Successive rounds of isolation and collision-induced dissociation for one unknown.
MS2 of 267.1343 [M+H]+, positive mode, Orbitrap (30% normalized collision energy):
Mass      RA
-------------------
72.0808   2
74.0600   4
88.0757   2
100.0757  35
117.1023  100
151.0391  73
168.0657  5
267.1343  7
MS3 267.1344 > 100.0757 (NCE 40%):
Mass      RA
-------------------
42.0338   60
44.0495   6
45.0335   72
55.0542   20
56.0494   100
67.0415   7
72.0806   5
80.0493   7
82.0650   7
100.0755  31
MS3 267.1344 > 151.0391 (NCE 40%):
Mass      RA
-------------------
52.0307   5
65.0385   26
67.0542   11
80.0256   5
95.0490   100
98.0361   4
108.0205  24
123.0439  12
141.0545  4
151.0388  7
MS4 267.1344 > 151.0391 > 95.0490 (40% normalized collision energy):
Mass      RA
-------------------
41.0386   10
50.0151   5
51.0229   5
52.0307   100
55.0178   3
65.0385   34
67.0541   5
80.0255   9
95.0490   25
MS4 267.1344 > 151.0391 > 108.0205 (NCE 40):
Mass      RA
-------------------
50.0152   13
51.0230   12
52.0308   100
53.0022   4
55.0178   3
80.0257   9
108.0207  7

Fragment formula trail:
C13H19N2O4+ -(C8H9NO3)-> C5H10NO+
C13H19N2O4+ -(C5H12N2O)-> C8H7O3+ -(C2O2)-> C6H7O+
C13H19N2O4+ -(C5H12N2O)-> C8H7O3+ -(C2H3O)-> C6H4O2+
FORMULA: C13H18N2O4
SMILES: COc1ccc(O)c(C(=O)NCC2CNCCO2)c1
